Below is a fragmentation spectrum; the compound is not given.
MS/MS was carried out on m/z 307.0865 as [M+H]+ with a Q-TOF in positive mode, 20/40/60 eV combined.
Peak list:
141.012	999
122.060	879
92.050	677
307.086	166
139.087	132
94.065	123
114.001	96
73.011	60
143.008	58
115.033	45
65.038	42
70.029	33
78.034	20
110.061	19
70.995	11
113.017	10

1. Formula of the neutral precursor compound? C13H14N4O3S
2. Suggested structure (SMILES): COc1ncccc1CNC(=O)C(=O)Nc1nc(C)cs1
